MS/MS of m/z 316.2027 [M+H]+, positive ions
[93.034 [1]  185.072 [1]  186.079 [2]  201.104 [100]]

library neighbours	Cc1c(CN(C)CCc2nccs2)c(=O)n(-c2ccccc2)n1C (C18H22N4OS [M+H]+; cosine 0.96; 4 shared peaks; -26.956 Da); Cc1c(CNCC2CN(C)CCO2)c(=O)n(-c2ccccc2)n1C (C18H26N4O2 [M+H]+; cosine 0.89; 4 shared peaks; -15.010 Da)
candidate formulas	C9H27FN7O2P (+2.0 ppm), C18H25N3O2 (+2.4 ppm), C8H26FN9OS (-3.4 ppm), C15H26F5N (-9.9 ppm); 18 CHNOPSFCl formulas within 10 ppm
formula	C18H25N3O2
smiles	Cc1c(CNCCC2CCCO2)c(=O)n(-c2ccccc2)n1C
instrument	Bruker timsTOF Pro 2
collision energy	stepped 20/40/60 eV
ccs	180.4
